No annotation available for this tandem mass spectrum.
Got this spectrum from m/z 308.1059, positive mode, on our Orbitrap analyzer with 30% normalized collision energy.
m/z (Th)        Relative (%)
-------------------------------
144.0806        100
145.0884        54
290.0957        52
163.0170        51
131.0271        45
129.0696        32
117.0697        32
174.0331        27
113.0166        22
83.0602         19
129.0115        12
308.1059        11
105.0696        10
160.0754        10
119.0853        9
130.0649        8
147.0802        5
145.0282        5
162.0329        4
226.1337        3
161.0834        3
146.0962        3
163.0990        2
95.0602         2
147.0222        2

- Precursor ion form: [M+H]+
- Neutral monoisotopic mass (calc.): 307.0991
- Precursor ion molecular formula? C14H18N3O3S+
- Determine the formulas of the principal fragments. 290.0957 C14H16N3O2S+, 145.0884 C10H11N+, 144.0806 C10H10N+
- What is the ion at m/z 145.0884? C10H11N+
- Can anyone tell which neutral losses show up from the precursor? H2O (water) to 290.0957
- Formula: C14H17N3O3S
- Rings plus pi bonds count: 8
- Which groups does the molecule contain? sulfonamide, benzene ring, imidazole
- Putative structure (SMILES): Cn1cnc(S(=O)(=O)NCC2Cc3ccccc3CO2)c1
